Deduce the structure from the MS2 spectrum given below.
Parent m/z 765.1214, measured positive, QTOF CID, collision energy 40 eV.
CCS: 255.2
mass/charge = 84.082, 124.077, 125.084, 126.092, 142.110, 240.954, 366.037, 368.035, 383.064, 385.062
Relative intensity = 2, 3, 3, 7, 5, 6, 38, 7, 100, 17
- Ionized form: [2M+H]+
- Formula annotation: C14H17ClF2N2O4S
- Give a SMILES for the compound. CC1(C)NC(=O)CCC1NS(=O)(=O)c1ccc(OC(F)F)c(Cl)c1
